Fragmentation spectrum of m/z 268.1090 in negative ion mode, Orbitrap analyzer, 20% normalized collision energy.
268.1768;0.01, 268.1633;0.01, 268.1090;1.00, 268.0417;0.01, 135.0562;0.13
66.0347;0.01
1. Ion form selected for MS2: [M-H]-
2. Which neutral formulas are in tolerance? C15H15N3O2 (-0.6 ppm), C7H17ClFN7O (-1.6 ppm), C8H15N9S (-3.1 ppm); 10 CHNOPSFCl formulas within 5 ppm
3. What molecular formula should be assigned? C15H15N3O2
4. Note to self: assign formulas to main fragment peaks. 135.0562 C7H7N2O-
5. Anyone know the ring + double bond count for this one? 10
6. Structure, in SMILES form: O=C(NCc1ccccc1)c1cc(=O)[nH]c(C2CC2)n1
